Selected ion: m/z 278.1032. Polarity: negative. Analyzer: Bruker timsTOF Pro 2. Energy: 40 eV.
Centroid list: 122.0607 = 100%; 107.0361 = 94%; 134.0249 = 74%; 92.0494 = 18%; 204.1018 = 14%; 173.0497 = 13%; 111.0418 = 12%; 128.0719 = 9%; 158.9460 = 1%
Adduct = [M-H]-
Candidate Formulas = C12H19F2NO2S (+0.1 ppm), C14H17NO5 (-0.7 ppm), C7H15ClFN9 (-6.5 ppm), C12H16F3NO3 (+8.1 ppm), C8H15F2N7S (+9.7 ppm); 20 CHNOPSFCl formulas within 10 ppm
Formula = C14H17NO5
Fragments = 204.1018 C12H14NO2-; 173.0497 C10H7NO2-; 134.0249 C7H4NO2-; 122.0607 C7H8NO-; 92.0494 C6H6N-
Groups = carboxylic acid; amide; methoxy; benzene ring
Smiles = COc1cc(NC(=O)C2CCC(C)O2)ccc1C(=O)O
